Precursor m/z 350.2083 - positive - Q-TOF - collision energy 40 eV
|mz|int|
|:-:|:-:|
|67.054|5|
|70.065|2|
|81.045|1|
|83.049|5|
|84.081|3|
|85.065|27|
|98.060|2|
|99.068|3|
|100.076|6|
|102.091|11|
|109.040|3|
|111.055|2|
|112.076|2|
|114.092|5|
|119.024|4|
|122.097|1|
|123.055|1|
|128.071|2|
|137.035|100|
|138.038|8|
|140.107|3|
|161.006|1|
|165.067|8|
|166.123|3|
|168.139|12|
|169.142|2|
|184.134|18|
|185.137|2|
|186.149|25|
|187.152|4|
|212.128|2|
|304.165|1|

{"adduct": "[M+H]+", "formula": "C18H27N3O4", "groups": "urea, pyridine", "smiles": "CCOc1ncccc1NC(=O)N(CC1CCCO1)CC1CCCO1", "name": "1-(2-ethoxypyridin-3-yl)-3,3-bis[(oxolan-2-yl)methyl]urea"}
